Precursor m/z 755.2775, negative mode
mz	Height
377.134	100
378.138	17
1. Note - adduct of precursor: [2M-H]-
2. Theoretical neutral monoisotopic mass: 378.1416
3. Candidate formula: C17H17F3N6O
4. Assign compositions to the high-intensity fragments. 377.134 C17H16F3N6O-
5. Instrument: Bruker timsTOF Pro 2
6. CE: 20 eV
7. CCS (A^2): 265.9
